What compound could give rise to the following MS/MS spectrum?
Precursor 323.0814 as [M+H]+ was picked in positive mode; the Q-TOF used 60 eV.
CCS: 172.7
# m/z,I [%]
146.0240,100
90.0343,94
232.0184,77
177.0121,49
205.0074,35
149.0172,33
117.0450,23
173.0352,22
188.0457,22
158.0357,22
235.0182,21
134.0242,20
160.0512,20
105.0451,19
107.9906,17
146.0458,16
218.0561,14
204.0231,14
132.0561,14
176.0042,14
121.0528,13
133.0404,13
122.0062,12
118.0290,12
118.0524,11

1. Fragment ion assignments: 232.0184 C10H6N3O2S+, 205.0074 C9H5N2O2S+, 177.0121 C8H5N2OS+
2. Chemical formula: C13H14N4O4S
3. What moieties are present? ester, amide, methoxy, thioether, pyridine, pyrimidine
4. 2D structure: CNC(=O)CSc1nc2nc(C)cc(C(=O)OC)c2c(=O)[nH]1
5. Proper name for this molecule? methyl 7-methyl-2-{[(methylcarbamoyl)methyl]sulfanyl}-4-oxo-3H,4H-pyrido[2,3-d]pyrimidine-5-carboxylate
